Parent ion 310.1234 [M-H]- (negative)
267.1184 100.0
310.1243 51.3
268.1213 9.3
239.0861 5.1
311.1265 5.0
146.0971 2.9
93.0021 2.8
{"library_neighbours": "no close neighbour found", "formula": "C14H21N3O3S", "precursor_ion": "C14H20N3O3S-", "rdbe": "6", "groups": "amide, tertiary amine, sulfonamide, benzene ring", "smiles": "CCS(=O)(=O)NCCN1CCc2ccccc2C1C(N)=O", "instrument": "Bruker timsTOF Pro 2", "collision_energy": "20 eV", "ccs": "171.1"}
